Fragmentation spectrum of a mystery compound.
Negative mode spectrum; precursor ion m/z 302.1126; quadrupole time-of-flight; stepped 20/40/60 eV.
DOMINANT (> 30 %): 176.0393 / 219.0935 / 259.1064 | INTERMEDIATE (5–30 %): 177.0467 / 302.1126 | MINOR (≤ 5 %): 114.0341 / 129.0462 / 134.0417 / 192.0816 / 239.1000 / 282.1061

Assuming [M-H]-, what neutral mass results? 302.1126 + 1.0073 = 303.1199 Da.
Accurate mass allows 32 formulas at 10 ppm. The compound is C13H16F3N3O2 (+1.4 ppm, 6 rings plus double bonds).
Diagnostic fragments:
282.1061 C13H14F2N3O2-, loss of hydrogen fluoride (FH)
259.1064 C12H14F3N2O-, loss of isocyanic acid (CHNO)
239.1000 C12H13F2N2O-, loss of CH2FNO
219.0935 C12H12FN2O-, loss of CH3F2NO
Pieces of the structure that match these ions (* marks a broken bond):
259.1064 *Nc1cccc(C(=O)N(CCC)CC(F)(F)F)c1
Output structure CCCN(CC(F)(F)F)C(=O)c1cccc(NC(N)=O)c1, formula C13H16F3N3O2.
